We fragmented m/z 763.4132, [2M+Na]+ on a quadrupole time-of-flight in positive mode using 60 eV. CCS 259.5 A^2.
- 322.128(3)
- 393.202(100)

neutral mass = 370.2117
formula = C19H26N6O2
fragments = 393.202 C19H26N6NaO2+, 322.128 C15H17N5NaO2+
smiles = O=C(CN(CC1CCCO1)c1ncnc2c1ncn2C1CC1)N1CCCC1
